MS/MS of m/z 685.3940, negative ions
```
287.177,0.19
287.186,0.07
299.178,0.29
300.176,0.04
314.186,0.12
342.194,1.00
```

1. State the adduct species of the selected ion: [2M-H]-
2. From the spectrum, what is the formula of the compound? C18H25N5O2
3. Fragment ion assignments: 342.194 C18H24N5O2-
4. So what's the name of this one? 2-(cycloheptyloxy)-N-{4-[(1H-1,2,3,4-tetrazol-5-yl)methyl]phenyl}propanamide
5. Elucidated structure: C1CCCC(OC(C)C(=O)Nc2ccc(Cc3nnn[nH]3)cc2)CC1
6. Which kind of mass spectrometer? Bruker timsTOF Pro 2
7. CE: 60 eV
8. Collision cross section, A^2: 257.8
